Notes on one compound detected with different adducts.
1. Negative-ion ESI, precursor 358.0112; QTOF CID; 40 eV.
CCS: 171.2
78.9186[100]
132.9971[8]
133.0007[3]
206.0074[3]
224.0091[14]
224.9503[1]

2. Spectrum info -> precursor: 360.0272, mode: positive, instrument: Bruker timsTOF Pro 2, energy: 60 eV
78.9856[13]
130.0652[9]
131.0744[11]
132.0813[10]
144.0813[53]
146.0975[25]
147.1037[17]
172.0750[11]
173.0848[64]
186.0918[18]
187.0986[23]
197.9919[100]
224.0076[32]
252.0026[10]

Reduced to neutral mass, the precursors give 359.0185 from 358.0112 as [M-H]-, 359.0199 from 360.0272 as [M+H]+.
1. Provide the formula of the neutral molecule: C14H18BrNO3S
2. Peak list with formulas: from the [M-H]- precursor, 224.0091 C10H11BrN-, 132.9971 C4H5O3S-, 78.9186 Br-
3. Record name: 1-(7-bromo-8-methyl-1,2,3,4-tetrahydroquinolin-1-yl)-2-methanesulfonylpropan-1-one
4. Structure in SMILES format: Cc1c(Br)ccc2c1N(C(=O)C(C)S(C)(=O)=O)CCC2
